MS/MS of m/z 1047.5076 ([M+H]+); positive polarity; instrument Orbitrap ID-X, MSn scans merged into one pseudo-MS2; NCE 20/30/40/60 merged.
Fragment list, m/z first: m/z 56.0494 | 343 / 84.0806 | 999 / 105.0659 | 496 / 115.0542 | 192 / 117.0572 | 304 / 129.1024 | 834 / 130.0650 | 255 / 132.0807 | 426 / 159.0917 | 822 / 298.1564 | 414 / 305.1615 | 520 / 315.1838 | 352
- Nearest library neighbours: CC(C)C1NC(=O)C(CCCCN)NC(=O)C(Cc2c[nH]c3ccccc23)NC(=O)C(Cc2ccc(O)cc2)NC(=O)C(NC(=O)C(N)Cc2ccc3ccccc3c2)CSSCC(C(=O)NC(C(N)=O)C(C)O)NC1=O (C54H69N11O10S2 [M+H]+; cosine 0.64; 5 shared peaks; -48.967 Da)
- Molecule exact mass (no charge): 1046.5014
- what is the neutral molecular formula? C58H66N10O9
- Which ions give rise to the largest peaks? 159.0917 C10H11N2+; 132.0807 C9H10N+; 129.1024 C6H13N2O+; 105.0659 C3H9N2O2+; 56.0494 C3H6N+
- Moieties: lactam, primary amine, carbamate, benzene ring, indole, pyrrolidine
- Which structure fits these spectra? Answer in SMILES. NCCCCC1NC(=O)C(Cc2c[nH]c3ccccc23)NC(=O)C(c2ccccc2)NC(=O)C2CC(OC(=O)NCCN)CN2C(=O)C(Cc2ccccc2)NC(=O)C(Cc2ccc(OCc3ccccc3)cc2)NC1=O
- Record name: Pasireotide
